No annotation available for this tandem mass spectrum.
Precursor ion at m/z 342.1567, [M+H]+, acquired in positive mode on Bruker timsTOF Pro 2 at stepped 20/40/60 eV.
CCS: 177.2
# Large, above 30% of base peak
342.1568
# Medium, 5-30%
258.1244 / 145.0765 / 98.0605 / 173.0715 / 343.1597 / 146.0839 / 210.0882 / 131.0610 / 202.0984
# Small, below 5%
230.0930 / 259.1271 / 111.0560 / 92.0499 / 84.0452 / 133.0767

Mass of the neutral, [M+H]+ basis: 342.1567 - 1.0073 = 341.1494 Da
Taking C17H19N5O3 from the 44 candidates at 10 ppm (+1.9 ppm error, RDBE 11).
Major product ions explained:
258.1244 C14H16N3O2+, loss of C3H4N2O
173.0715 C10H9N2O+, loss of C7H11N3O2
146.0839 C9H10N2+, loss of C8H10N3O3
145.0765 C9H9N2+, loss of C8H11N3O3
98.0605 C5H8NO+, loss of C12H12N4O2
Likely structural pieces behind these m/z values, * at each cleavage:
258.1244 *C1CN(C(=O)Cn2c(C)nc3ccccc32)CCO1
173.0715 *C(=O)Cn1c(C)nc2ccccc21
146.0839 *Cn1c(C)nc2ccccc21
145.0765 *Cn1c(C)nc2ccccc21
Verdict: Cc1nnc(C2CN(C(=O)Cn3c(C)nc4ccccc43)CCO2)o1 (formula C17H19N5O3).
Record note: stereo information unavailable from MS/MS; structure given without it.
